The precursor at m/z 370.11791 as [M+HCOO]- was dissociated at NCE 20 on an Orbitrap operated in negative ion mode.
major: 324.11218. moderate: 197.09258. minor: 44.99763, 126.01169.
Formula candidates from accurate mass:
C15H20ClN3O3 (+1.2 ppm), C12H21ClFN3O4 (-2.3 ppm), C11H21F2N5S2 (-2.9 ppm), C13H24FNO3S2 (+4.7 ppm); 21 CHNOPSFCl formulas within 5 ppm
What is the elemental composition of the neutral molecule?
C15H20ClN3O3
Which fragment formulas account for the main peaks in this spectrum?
324.11218 C15H19ClN3O3-, 197.09258 C9H13N2O3-
What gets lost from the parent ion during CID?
CH2O2 (formic acid from the adduct) to 324.11218
Equivalents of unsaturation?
7
Predicted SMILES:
CC(C(=O)Nc1ccccc1Cl)N1CCC(O)(C(N)=O)CC1
